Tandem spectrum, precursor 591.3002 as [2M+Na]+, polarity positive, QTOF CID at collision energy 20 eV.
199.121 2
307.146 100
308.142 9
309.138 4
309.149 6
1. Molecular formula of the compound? C14H24N2O2S
2. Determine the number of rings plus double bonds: 4
3. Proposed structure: CCC(COC)NC(=O)Cc1csc(C(C)(C)C)n1
4. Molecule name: 2-(2-tert-butyl-1,3-thiazol-4-yl)-N-(1-methoxybutan-2-yl)acetamide
